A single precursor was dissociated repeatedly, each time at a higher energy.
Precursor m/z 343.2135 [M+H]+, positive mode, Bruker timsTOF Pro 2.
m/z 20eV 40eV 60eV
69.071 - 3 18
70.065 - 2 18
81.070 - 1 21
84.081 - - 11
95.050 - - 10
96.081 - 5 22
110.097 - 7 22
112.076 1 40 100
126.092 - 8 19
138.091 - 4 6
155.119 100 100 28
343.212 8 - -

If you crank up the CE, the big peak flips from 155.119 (C8H15N2O+) to 112.076 (C6H10NO+).
Candidate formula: C19H26N4O2. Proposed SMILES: CC(C)c1ccc(-c2noc(CN3CCC(CC(N)=O)CC3)n2)cc1.
